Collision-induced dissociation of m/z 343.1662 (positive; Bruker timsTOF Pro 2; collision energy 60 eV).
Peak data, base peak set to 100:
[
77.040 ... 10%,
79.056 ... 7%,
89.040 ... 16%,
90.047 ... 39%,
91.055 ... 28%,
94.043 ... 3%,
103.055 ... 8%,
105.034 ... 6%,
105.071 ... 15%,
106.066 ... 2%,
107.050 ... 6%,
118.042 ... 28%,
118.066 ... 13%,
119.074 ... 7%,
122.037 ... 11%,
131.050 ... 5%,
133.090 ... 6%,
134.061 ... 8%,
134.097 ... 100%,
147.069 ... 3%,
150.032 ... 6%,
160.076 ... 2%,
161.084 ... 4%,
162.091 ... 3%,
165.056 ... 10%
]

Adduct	[M+H]+
Neutral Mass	342.1580
Fragments	134.097 C9H12N+; 122.037 C7H6O2+; 118.066 C8H8N+; 118.042 C8H6O+; 105.071 C8H9+; 91.055 C7H7+; 90.047 C7H6+; 89.040 C7H5+
Formula	C19H22N2O4
Rdbe	10
Smiles	COc1cc(C)cc(C(=O)NCc2ccc(C(=O)N(C)C)cc2)c1O
Name	N-{[4-(dimethylcarbamoyl)phenyl]methyl}-2-hydroxy-3-methoxy-5-methylbenzamide
